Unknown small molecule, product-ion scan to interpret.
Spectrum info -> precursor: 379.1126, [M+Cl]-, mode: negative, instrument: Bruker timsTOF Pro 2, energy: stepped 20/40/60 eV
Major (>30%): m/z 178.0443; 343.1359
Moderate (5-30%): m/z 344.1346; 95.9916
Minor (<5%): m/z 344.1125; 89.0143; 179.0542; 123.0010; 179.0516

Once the [M+Cl]- adduct is accounted for, M = 379.1126 - 34.9694 = 344.1432 Da.
Candidates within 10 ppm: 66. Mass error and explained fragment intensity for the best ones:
C13H21FN6O2S +0.4 ppm, 91%
C14H25N4O2PS -1.1 ppm, 91%
C15H25ClN4OS -1.6 ppm, 91%
C16H20N6OS +3.7 ppm, 93%
C13H24N6OS2 -6.1 ppm, 91%
Although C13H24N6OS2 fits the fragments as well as C16H20N6OS does, the formula is C16H20N6OS (+3.7 ppm, RDBE 10).
Given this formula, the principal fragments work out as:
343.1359 C16H19N6OS-, loss of hydrogen chloride (ClH)
178.0443 C8H8N3S-, loss of C8H12ClN3O
So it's CCc1nc(NCc2nnc(C3CCOCC3)[nH]2)c2ccsc2n1, which fits C16H20N6OS.
